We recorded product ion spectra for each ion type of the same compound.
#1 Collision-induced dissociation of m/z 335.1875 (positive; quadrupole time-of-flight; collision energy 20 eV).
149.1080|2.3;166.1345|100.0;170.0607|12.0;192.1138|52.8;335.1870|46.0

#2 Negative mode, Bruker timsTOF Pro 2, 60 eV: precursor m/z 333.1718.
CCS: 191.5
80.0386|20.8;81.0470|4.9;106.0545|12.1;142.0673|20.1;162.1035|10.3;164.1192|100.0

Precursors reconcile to 334.1802 from 335.1875 as [M+H]+, 334.1791 from 333.1718 as [M-H]-.
Question: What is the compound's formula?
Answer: C20H22N4O
Question: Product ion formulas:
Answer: from the [M+H]+ precursor, 192.1138 C10H14N3O+, 170.0607 C11H8NO+, 166.1345 C9H16N3+
Question: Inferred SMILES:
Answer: O=C(c1ccc(-c2ccccc2)[nH]1)N1CCC(Cc2ncc[nH]2)CC1
